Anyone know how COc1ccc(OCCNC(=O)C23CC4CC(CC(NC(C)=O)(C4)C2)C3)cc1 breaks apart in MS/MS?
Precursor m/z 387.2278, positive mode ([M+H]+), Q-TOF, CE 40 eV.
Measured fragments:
         mz  Height (%)
     91.055           2
     93.071           9
     94.066           5
    105.071           4
    133.102          13
    136.077          15
    150.129         100
    161.097           2
    192.139          62
    204.139          13
    263.176          31
    328.190           9
